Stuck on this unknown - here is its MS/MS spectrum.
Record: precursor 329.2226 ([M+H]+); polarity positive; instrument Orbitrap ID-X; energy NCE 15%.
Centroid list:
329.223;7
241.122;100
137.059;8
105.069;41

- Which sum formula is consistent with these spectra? C20H28N2O2
- Give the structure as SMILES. COc1cc(CNCCN(C)C)ccc1OCCc1ccccc1
- Name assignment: N-[2-(dimethylamino)ethyl]-N-[3-methoxy-4-(2-phenylethoxy)benzyl]amine
